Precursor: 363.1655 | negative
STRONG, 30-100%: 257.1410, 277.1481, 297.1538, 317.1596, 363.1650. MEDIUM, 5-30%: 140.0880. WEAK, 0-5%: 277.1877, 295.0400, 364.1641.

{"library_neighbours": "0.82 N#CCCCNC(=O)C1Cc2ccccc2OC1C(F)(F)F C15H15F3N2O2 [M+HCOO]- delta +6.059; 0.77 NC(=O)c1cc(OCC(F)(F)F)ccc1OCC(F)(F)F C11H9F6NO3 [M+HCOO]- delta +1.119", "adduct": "[M+HCOO]-", "formula": "C14H21F3N4O", "rdbe": "5", "groups": "urea, pyrazole, trifluoromethyl", "smiles": "O=C(NCCn1cccn1)NC1CCCCC1CC(F)(F)F", "name": "3-[2-(1H-pyrazol-1-yl)ethyl]-1-[(1S,2S)-2-(2,2,2-trifluoroethyl)cyclohexyl]urea", "instrument": "Bruker timsTOF Pro 2", "collision_energy": "20 eV", "ccs": "181.5"}
